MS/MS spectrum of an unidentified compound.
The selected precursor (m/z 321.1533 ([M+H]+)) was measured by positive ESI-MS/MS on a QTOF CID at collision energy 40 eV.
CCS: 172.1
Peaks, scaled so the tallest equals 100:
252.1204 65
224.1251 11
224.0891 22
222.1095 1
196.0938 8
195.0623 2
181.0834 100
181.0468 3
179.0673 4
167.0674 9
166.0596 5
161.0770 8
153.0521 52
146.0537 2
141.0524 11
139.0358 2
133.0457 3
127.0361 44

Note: [M+H]+ assumed; M = 321.1533 - 1.0073 = 320.1460 Da.
Formula: C16H18F2N4O, +3.6 ppm, RDBE 9 (one of 34 candidates at 10 ppm).
Major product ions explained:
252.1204 C14H16F2NO+, loss of C2H3N3
224.1251 C13H16F2N+, loss of C3H3N3O
224.0891 C12H12F2NO+, loss of C4H7N3
181.0834 C11H11F2+, loss of C5H8N4O
153.0521 C9H7F2+, loss of C7H12N4O
141.0524 C8H7F2+, loss of C8H12N4O
127.0361 C7H5F2+, loss of C9H14N4O
Structural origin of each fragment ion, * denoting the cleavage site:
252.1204 *CCC(=O)N1CCC(c2cccc(F)c2F)CC1
224.0891 *C(=O)N1CCC(c2cccc(F)c2F)CC1
181.0834 *CCC(CC*)c1cccc(F)c1F
127.0361 *C(*)c1cccc(F)c1F
Our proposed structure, O=C(CCn1ccnn1)N1CCC(c2cccc(F)c2F)CC1, matches the formula C16H18F2N4O.
